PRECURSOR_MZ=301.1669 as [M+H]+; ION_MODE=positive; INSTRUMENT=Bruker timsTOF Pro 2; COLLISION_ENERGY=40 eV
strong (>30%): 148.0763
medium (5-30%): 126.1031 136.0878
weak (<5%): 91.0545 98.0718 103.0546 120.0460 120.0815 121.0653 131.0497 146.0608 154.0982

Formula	C16H20N4O2
Smiles	c1c(NC(=O)C2NCCOc3ccccc32)nn(C)c1CC
